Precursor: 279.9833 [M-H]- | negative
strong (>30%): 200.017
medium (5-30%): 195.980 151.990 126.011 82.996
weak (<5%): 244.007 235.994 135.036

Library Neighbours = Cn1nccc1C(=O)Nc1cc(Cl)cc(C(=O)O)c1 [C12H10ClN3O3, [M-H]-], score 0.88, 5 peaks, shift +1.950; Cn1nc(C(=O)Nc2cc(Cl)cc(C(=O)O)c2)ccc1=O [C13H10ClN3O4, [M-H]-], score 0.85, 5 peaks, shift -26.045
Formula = C12H8ClNO3S
Rdbe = 9
Smiles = O=C(O)c1ccc(Cl)c(NC(=O)c2cccs2)c1
Name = 4-chloro-3-(thiophene-2-amido)benzoic acid
Instrument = Orbitrap ID-X
Collision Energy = 30% (normalized)
